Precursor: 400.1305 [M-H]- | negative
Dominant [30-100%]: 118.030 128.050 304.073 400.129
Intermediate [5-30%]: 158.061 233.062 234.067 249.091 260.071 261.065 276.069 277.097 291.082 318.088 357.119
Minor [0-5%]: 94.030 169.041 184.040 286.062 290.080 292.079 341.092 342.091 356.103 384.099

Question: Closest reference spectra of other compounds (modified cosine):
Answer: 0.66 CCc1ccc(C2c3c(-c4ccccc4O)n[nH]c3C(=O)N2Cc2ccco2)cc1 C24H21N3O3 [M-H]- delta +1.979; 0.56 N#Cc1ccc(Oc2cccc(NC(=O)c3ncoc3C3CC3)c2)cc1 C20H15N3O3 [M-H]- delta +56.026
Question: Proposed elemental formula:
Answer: C23H19N3O4
Question: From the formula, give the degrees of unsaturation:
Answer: 16
Question: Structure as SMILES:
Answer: COc1cccc(C2c3c(-c4ccccc4O)n[nH]c3C(=O)N2Cc2ccco2)c1
Question: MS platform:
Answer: Bruker timsTOF Pro 2
Question: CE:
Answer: 40 eV
Question: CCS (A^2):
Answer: 196.1
